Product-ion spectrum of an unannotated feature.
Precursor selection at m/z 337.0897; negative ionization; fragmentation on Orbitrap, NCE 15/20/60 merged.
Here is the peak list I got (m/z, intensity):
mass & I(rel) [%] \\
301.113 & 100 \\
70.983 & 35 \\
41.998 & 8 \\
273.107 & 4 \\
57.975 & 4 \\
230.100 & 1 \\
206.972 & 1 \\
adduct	[M+Cl]-
formula	C15H18N4OS
smiles	Cc1ccc(C)c(C2CCCN2C(=O)Nc2cnns2)c1
